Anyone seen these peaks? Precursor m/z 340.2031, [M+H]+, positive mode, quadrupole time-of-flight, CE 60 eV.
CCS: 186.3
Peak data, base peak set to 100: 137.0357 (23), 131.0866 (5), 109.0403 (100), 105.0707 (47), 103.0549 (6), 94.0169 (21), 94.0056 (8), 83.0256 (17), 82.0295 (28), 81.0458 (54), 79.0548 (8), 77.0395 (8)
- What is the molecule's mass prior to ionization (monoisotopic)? 339.1947
- Ion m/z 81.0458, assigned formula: C4H5N2+
- m/z 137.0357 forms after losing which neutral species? C14H21N
- MolecularFormula: C20H25N3O2
- Give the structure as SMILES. COc1ccc(C(=O)N2CCC(CCc3ccc(C)cc3)CC2)nn1
- Best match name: 3-methoxy-6-{4-[2-(4-methylphenyl)ethyl]piperidine-1-carbonyl}pyridazine
